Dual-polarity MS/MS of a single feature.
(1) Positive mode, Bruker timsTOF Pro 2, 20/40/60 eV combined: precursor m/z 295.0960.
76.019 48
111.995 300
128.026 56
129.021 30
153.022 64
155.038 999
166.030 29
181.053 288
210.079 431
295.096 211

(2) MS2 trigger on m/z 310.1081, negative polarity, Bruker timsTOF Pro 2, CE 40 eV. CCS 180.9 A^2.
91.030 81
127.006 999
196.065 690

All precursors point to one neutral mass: 311.1153 from 295.0960 as [M+H-NH3]+, 311.1154 from 310.1081 as [M-H]-.
Elemental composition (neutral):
C13H18ClN5O2
What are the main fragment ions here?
from the [M-H]- precursor, 196.065 C9H11ClN3-, 127.006 C5H4ClN2-, 91.030 C5H3N2-
Translate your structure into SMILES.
NC(=O)NC(=O)CCN1CCN(c2cc(Cl)ccn2)CC1
